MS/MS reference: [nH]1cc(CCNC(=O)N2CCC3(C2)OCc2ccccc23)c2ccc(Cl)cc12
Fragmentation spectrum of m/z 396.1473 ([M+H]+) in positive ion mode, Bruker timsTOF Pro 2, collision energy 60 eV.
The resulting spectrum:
ABUNDANT (> 30 %) at m/z 91.0547 [C7H7+] / 103.0548 [C8H7+] / 117.0675 / 129.0704 [C10H9+] / 131.0861 [C10H11+] / 143.0736 [C10H9N+] / 146.0607 [C9H8NO+].
LESS ABUNDANT (5–30 %) at m/z 105.0704 [C8H9+] / 115.0548 [C9H7+] / 116.0608 [C9H8+] / 118.0667 [C8H8N+] / 119.0496 [C8H7O+] / 127.0549 [C10H7+] / 128.0626 [C10H8+] / 130.0670 [C9H8N+] / 131.0497 [C9H7O+] / 141.0704 [C11H9+] / 158.0970 [C11H12N+] / 174.0557 [C10H8NO2+] / 178.0426 [C10H9ClN+].
